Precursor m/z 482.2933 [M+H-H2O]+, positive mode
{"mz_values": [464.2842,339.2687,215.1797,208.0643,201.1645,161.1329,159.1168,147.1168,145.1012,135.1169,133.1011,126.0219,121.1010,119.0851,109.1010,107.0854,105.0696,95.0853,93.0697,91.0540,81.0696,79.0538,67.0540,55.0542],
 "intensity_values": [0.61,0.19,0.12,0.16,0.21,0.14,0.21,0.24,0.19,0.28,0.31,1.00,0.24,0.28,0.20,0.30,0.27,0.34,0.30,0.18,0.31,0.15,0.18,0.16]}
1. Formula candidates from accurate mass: C18H41N7O9 (0.0 ppm), C26H45NO6S (-0.3 ppm), C23H46FNO7S (-2.6 ppm), C25H35F2N9 (-3.5 ppm); 53 CHNOPSFCl formulas within 5 ppm
2. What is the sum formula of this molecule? C26H45NO6S
3. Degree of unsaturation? 5
4. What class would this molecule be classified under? Lipids and lipid-like molecules > Steroids and steroid derivatives > Bile acids, alcohols and derivatives
5. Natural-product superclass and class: Terpenoids; Steroids
6. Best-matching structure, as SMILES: OS(=O)(=O)CCNC(=O)CCC(C)C1CCC2C3C(O)CC4CC(O)CCC4(C)C3CCC12C
7. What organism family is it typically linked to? Hominidae
8. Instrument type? Orbitrap ID-X
9. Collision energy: merged NCE 15/20/60
